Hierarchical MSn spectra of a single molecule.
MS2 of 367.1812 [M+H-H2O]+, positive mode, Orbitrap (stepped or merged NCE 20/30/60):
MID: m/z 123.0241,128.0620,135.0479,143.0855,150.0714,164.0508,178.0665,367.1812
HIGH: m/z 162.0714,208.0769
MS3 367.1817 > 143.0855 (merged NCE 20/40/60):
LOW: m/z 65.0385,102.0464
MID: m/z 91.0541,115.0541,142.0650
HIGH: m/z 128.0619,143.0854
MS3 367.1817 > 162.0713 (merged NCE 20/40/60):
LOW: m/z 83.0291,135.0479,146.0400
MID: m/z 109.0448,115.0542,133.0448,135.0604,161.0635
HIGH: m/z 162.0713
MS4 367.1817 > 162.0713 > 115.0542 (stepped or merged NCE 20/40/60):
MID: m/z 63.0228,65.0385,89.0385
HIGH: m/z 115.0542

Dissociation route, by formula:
C22H24FN2O2+ -(C11H13FN2O2)-> C11H11+
C22H24FN2O2+ -(C12H15NO2)-> C10H9FN+ -(CH2FN)-> C9H7+
Formula	C22H25FN2O3
Smiles	O=C(NCC1(C(O)c2ccccc2)CC1)c1cc(F)ccc1N1CCOCC1
